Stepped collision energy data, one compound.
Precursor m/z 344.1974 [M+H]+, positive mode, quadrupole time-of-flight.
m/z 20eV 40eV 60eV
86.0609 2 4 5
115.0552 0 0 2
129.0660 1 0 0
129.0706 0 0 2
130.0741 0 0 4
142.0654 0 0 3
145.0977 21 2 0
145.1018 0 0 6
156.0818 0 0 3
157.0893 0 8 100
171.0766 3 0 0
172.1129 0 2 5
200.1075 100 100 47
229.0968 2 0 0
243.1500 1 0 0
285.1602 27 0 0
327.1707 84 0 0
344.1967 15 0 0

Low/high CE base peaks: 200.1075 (C13H14NO+) / 157.0893 (C11H11N+).
{"fragments": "327.1707 C19H23N2O3+; 285.1602 C17H21N2O2+; 200.1075 C13H14NO+; 157.0893 C11H11N+; 145.0977 C6H13N2O2+", "formula": "C19H25N3O3", "smiles": "CC(C)(C)c1ccc2[nH]c(C(=O)N3CCOCC3CC(N)=O)cc2c1"}
